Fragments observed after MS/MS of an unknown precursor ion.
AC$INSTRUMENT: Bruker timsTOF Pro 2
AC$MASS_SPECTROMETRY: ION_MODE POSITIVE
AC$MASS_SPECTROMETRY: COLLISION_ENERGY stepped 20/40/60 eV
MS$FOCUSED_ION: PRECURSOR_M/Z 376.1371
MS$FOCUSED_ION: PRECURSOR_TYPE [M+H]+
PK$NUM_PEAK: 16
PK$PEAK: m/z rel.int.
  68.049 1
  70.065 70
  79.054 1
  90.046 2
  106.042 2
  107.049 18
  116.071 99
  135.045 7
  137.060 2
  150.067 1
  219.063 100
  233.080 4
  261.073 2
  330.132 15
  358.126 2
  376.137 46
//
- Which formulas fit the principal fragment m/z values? 330.132 C16H19F3NO3+, 219.063 C10H10F3O2+, 116.071 C5H10NO2+, 107.049 C7H7O+, 70.065 C4H8N+
- Precursor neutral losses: CH2O2 (formic acid (or H2O + CO)) to 330.132
- Identify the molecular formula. C17H20F3NO5
- What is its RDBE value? 7
- Which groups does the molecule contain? carboxylic acid, amide, methoxy, benzene ring, pyrrolidine, trifluoromethyl
- Output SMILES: COc1cc(CCC(=O)N2CCCC2C(=O)O)ccc1OCC(F)(F)F
